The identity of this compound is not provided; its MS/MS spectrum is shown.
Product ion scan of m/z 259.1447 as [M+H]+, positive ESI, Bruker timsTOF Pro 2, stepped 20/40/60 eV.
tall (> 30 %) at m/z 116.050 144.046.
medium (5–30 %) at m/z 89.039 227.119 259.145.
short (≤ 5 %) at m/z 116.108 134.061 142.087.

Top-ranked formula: C15H18N2O2
What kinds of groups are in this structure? amide, methoxy, benzene ring, indole, pyrrolidine
Structure, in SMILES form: C1CC(COC)N(C(=O)c2cccc3cc[nH]c23)C1
What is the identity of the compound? 7-[2-(methoxymethyl)pyrrolidine-1-carbonyl]-1H-indole
